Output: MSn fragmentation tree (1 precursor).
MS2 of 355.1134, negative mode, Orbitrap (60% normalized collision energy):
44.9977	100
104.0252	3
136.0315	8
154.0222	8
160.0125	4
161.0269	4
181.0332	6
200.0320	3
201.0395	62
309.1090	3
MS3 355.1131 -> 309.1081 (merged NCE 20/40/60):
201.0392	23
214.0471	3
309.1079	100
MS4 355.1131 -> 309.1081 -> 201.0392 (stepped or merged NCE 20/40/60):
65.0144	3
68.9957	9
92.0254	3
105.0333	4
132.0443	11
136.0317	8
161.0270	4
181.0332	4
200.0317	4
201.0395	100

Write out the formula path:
C14H14F3N6O2- -(CH2O2)-> C13H12F3N6- -(C6H8N2)-> C7H4F3N4-
- The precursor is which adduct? [M+HCOO]-
- Formula: C13H13F3N6
- What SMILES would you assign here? Cn1cc(CCNc2nccn3nc(C(F)(F)F)cc23)cn1
